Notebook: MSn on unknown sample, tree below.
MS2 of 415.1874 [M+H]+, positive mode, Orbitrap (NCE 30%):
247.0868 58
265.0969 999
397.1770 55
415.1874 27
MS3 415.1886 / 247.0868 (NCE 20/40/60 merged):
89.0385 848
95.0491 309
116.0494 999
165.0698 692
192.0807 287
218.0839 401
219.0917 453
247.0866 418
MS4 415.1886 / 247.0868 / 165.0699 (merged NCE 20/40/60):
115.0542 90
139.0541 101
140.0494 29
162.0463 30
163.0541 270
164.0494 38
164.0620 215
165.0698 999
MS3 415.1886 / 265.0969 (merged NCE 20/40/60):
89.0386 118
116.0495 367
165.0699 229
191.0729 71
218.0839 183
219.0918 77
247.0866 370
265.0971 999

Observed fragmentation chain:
C23H23N6O2+, minus C7H12N4O gives C16H11N2O+
formula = C23H22N6O2
smiles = CN(C)C(=O)Cn1ccc(NC(=O)c2cc(-c3ccccc3)n(-c3ccccc3)n2)n1
